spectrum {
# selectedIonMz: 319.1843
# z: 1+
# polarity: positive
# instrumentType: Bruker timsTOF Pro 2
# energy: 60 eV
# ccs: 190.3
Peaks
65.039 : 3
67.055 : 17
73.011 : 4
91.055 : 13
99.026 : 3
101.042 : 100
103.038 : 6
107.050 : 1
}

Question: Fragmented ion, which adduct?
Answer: [M+H]+
Question: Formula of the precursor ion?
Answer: C18H27N2OS+
Question: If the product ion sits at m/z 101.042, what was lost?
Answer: C13H18N2O
Question: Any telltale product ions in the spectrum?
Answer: 91.055 = benzyl/tropylium
Question: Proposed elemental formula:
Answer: C18H26N2OS
Question: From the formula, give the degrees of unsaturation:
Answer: 7
Question: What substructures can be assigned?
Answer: amide; secondary amine; thioether; benzene ring; piperidine
Question: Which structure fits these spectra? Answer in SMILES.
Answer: O=C(c1ccc(CNC2CCCSC2)cc1)N1CCCCC1
